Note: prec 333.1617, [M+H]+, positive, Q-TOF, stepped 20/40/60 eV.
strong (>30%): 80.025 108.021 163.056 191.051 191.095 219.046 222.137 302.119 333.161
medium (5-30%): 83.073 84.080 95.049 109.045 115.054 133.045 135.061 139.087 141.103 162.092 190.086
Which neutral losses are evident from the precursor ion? CH5N (methylamine) to 302.119. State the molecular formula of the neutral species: C18H21FN2O3. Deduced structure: CNC1CCCN(C(=O)c2ccc(COc3ccc(F)cc3)o2)C1. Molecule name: 1-{5-[(4-fluorophenoxy)methyl]furan-2-carbonyl}-N-methylpiperidin-3-amine.
